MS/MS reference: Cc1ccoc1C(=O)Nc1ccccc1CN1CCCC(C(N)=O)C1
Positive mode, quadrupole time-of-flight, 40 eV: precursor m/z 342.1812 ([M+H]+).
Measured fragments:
+++ (>30%) at m/z 132.045.
++ (5-30%) at m/z 168.082; 186.092.
+ (<5%) at m/z 109.029; 112.076; 129.103; 158.061; 214.087.
